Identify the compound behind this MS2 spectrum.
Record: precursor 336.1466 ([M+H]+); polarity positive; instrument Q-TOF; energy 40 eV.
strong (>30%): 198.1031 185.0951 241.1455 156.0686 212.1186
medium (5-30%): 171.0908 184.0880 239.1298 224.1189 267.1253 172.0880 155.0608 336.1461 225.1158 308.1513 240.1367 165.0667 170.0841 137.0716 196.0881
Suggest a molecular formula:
C18H17N5O2
What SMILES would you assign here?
O=C(c1ccon1)N1CCN(c2ccnc(-c3ccccc3)n2)CC1
